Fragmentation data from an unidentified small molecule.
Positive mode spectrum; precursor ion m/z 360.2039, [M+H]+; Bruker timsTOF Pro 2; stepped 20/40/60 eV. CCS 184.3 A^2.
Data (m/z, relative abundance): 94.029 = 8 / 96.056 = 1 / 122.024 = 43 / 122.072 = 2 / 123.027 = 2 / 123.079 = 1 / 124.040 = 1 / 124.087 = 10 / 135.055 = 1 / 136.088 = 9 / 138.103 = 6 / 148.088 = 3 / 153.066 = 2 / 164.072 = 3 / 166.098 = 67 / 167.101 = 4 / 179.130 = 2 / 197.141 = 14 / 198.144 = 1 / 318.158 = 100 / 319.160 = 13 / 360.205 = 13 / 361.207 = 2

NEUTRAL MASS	359.1957
PRECURSOR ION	C18H26N5O3+
FRAGMENTS	318.158 C15H20N5O3+, 166.098 C8H12N3O+, 122.024 C6H4NO2+
NEUTRAL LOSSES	C3H6 (propene) to 318.158
FORMULA	C18H25N5O3
RDBE	9
GROUPS	amide, pyridine
SMILES	Cc1n[nH]c(C2CCOC2CN(C)C(=O)c2cccnc2OC(C)C)n1
